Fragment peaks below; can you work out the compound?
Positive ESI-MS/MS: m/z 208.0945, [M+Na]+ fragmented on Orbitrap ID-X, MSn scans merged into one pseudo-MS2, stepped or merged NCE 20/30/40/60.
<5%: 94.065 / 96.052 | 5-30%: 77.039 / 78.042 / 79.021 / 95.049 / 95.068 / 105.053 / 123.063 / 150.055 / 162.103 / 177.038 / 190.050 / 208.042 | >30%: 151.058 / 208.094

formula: C9H15NO3
smiles: O=C(O)CN1CCCCCCC1=O
name: 2-(2-oxoazocan-1-yl)acetic acid
